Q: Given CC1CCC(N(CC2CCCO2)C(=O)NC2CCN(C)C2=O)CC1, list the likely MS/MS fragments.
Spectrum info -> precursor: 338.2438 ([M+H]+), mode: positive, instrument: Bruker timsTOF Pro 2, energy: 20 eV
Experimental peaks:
{97.101 : 13 C7H13+ / 115.087 : 8 C5H11N2O+ / 128.071 : 29 C6H10NO2+ / 198.186 : 73 C12H24NO+ / 224.165 : 100 C13H22NO2+ / 338.244 : 48 C18H32N3O3+}
Collision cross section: 185.0
